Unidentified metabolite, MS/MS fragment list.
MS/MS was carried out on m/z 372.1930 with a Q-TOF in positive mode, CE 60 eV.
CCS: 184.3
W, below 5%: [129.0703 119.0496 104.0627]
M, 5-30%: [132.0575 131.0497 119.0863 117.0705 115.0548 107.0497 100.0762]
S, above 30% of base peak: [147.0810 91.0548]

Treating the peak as [M+H]+ leaves a neutral of 372.1930 - 1.0073 = 371.1857 Da.
Even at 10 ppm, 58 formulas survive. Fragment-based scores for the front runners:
C17H26FN3O5 +0.2 ppm, 100%
C18H30NO5P -1.2 ppm, 100%
C13H25N9O2S +1.4 ppm, 100%
C20H25N3O4 +3.3 ppm, 100%
Rather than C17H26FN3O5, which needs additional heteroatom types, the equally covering C20H25N3O4 is selected (+3.3 ppm, RDBE 10).
Reading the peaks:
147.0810 C10H11O+, loss of C10H15N3O3
132.0575 C7H6N3+, loss of C13H20O4
117.0705 C9H9+, loss of C11H17N3O4
115.0548 C9H7+, loss of C11H19N3O4
91.0548 C7H7+, loss of C13H19N3O4; benzyl/tropylium
The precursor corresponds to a C20H25N3O4 species with structure CCc1noc(C2(NC(=O)C3CCc4cccc(OC)c43)CCOCC2)n1.
